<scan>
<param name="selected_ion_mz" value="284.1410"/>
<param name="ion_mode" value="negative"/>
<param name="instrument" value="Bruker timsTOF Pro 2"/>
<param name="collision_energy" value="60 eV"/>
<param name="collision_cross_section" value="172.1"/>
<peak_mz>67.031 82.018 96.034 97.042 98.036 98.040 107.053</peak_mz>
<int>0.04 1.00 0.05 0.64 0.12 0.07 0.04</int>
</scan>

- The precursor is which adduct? [M-H]-
- MolecularFormula: C16H19N3O2
- Top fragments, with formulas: 97.042 C4H5N2O-; 96.034 C4H4N2O-; 82.018 C3H2N2O-; 67.031 C3H3N2-
- SMILES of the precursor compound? Cc1cc(NC(=O)CNc2cccc3c2CCCC3)no1
